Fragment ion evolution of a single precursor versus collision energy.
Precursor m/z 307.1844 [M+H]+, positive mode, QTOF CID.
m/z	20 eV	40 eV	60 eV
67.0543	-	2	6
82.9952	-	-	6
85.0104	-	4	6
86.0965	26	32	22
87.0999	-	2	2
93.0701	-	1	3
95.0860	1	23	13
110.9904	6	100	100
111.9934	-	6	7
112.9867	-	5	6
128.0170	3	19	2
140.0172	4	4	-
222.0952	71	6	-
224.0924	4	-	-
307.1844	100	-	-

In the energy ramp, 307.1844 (C17H27N2OS+) starts as the base peak and 110.9904 (C5H3OS+) ends as it.
1. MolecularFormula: C17H26N2OS
2. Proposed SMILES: O=C(NCC1(N2CCCCC2)CCCCC1)c1cccs1
